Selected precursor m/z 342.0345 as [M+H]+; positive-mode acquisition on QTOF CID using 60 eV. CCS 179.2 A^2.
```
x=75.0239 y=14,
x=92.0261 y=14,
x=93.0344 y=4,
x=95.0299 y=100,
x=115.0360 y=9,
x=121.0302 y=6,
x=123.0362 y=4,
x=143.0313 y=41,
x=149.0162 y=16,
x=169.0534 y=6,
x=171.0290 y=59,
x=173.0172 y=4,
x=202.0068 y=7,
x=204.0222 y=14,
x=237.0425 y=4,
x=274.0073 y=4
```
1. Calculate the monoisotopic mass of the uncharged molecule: 341.0266
2. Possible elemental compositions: C15H10ClF2NO4 (+1.7 ppm), C12H7N9S2 (+1.9 ppm), C7H17ClFN3O5S2 (-2.9 ppm), C16H11N3O2S2 (-6.0 ppm), C8H19Cl2FN3O2PS (-7.2 ppm); 113 CHNOPSFCl formulas within 10 ppm
3. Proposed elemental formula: C15H10ClF2NO4
4. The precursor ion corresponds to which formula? C15H11ClF2NO4+
5. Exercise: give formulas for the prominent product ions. 237.0425 C14H7NO3+; 169.0534 C8H8FNO2+; 143.0313 C7H5F2O+; 115.0360 C6H5F2+
6. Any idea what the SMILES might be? O=C(Nc1ccc(Cl)c(C(=O)O)c1)c1cccc(OC(F)F)c1
7. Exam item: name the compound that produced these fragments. 2-chloro-5-[3-(difluoromethoxy)benzamido]benzoic acid
